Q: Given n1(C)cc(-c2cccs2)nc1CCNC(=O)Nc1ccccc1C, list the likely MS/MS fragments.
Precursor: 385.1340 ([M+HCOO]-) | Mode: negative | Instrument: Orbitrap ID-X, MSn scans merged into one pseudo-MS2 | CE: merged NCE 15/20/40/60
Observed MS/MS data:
41.9981 [20] CNO-
44.9977 [91]
106.0659 [54] C7H8N-
149.0715 [13] C8H9N2O-
339.1284 [100] C18H19N4OS-
